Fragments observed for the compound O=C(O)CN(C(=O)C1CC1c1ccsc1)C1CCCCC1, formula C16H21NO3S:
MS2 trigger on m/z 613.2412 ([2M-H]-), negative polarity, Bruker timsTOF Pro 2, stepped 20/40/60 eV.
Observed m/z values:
123.028 3
149.006 9
262.126 7
306.117 100
CCS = 245.6
